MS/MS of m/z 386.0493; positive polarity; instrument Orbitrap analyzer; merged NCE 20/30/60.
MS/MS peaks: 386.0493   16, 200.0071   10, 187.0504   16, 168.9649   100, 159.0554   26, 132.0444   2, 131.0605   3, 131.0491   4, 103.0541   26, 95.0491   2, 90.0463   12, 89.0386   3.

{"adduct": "[M+H]+", "formula": "C18H16BrN3O2", "precursor_ion": "C18H17BrN3O2+", "fragments": "200.0071 C8H11BrN+, 187.0504 C10H7N2O2+, 168.9649 C7H6Br+, 159.0554 C9H7N2O+, 131.0491 C9H7O+, 103.0541 C8H7+, 90.0463 C7H6+", "groups": "amide, benzene ring, aryl bromide", "smiles": "CN(Cc1ccccc1Br)C(=O)Cc1n[nH]c(=O)c2ccccc12"}
